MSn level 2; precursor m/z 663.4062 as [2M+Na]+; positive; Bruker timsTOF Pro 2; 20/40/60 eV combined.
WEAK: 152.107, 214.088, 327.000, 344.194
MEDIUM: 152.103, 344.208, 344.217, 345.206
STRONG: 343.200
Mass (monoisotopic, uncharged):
320.2100
Composition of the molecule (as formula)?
C18H28N2O3
What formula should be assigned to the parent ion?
C36H56N4NaO6+
For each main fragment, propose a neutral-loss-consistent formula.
152.107 C9H14NO+
Total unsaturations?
6
Molecular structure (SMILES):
OC(C)(C)C1CCCN1C(=O)NCCc1cccc(OCC)c1
